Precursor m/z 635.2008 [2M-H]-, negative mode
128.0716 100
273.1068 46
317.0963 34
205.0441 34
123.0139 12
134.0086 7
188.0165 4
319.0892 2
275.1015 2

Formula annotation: C16H18N2O3S
What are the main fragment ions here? 317.0963 C16H17N2O3S-; 273.1068 C15H17N2OS-; 128.0716 C6H10NO2-
Give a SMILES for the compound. CC1(C(=O)O)CCN(C(=O)CCc2nc3ccccc3s2)C1
Name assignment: 1-[3-(1,3-benzothiazol-2-yl)propanoyl]-3-methylpyrrolidine-3-carboxylic acid
Instrument: Bruker timsTOF Pro 2
Which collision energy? 60 eV
CCS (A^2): 240.7
